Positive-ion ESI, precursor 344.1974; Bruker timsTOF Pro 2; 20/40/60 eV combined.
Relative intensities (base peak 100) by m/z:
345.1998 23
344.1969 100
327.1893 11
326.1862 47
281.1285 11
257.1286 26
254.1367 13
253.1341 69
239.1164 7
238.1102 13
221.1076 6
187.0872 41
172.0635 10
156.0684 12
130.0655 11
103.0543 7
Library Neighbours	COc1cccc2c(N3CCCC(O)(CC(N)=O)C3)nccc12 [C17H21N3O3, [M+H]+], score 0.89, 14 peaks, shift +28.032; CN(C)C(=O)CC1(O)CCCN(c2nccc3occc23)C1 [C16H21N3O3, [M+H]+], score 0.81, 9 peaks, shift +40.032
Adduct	[M+H]+
Candidate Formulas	C10H27FN7O3P (+1.2 ppm), C19H25N3O3 (+1.5 ppm), C14H26ClN7O (+4.0 ppm), C13H30ClN3O5 (+7.9 ppm); 39 CHNOPSFCl formulas within 10 ppm
Formula	C19H25N3O3
Rdbe	9
Smiles	COc1cccc2c(N3CCCC(O)(CC(=O)N(C)C)C3)nccc12
